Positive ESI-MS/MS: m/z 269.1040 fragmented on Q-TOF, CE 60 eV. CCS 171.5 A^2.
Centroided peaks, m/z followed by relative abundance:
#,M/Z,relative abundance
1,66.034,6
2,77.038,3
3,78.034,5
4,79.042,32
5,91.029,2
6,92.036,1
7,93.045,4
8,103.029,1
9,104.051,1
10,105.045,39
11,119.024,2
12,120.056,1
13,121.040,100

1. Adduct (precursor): [M+H]+
2. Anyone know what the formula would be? C14H12N4O2
3. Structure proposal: CCc1cc(-c2nc(-c3ccncc3)no2)cc(=O)[nH]1
4. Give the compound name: 6-ethyl-4-[3-(pyridin-4-yl)-1,2,4-oxadiazol-5-yl]-1,2-dihydropyridin-2-one
